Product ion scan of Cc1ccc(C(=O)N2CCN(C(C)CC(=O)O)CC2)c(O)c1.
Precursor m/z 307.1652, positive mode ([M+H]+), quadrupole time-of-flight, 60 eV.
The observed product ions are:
[
70.065  4%
77.039  90%
79.055  25%
84.069  5%
84.081  11%
85.076  3%
87.092  9%
107.049  63%
113.108  56%
135.044  100%
]
